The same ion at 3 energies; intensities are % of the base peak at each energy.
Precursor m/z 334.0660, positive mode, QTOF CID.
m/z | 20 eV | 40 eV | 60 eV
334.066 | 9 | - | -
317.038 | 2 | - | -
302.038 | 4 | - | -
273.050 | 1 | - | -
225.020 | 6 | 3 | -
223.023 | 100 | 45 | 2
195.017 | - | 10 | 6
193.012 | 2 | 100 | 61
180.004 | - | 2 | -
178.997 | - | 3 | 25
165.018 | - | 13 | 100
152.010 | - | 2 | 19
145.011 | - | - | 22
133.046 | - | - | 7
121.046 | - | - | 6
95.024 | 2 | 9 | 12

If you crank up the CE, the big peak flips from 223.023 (C11H8FO2S+) to 165.018 (C9H6FS+).
1. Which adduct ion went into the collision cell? [M+H]+
2. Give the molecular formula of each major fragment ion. 223.023 C11H8FO2S+; 193.012 C10H6FOS+; 178.997 C9H4FOS+; 165.018 C9H6FS+; 145.011 C9H5S+; 95.024 C4H3N2O+
3. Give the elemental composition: C15H12FN3O3S
4. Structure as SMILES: COC(=O)c1sc2cccc(F)c2c1CNC(=O)c1cnc[nH]1
